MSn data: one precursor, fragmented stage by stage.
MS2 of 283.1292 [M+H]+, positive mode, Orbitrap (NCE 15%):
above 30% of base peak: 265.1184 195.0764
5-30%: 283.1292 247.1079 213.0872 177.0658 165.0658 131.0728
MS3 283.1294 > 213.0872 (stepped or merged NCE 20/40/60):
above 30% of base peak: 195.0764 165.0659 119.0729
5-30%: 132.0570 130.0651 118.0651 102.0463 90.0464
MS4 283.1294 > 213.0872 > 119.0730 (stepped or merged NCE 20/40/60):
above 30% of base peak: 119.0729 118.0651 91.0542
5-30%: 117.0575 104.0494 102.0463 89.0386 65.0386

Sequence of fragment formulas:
C13H19N2O5+ -(C4H6O)-> C9H13N2O4+ -(CH4NO4)-> C8H9N+
- Molecular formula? C13H18N2O5
- Proposed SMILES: CC(C)C(=O)NC(CO)C(O)c1ccc([N+](=O)[O-])cc1
- Molecule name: Corynecin III
